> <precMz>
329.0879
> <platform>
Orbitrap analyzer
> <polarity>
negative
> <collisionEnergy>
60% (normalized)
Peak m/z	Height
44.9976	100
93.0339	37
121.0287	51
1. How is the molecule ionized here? [M+HCOO]-
2. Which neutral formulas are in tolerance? C13H16O7 (+0.3 ppm), C14H15ClF2N2 (+1.8 ppm), C12H14F2N4S (-3.6 ppm), C12H11F3N4O (+4.2 ppm), C13H20Cl2F2 (-4.6 ppm); 17 CHNOPSFCl formulas within 5 ppm
3. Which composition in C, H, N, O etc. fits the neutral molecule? C13H16O7
4. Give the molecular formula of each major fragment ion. 44.9976 CHO2-
5. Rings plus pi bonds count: 6
6. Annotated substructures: aldehyde, alcohol, glycoside, benzene ring
7. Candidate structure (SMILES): O=Cc1ccccc1OC1OC(CO)C(O)C(O)C1O
8. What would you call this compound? Helicin
